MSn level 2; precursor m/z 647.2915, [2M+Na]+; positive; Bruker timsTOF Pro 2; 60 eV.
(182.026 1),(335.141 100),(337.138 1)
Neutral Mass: 312.1508
Formula: C15H24N2O3S
Precursor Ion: C30H48N4NaO6S2+
Smiles: O=C(CSCC(=O)N1CC2CCCC2C1)N1CCOCC1
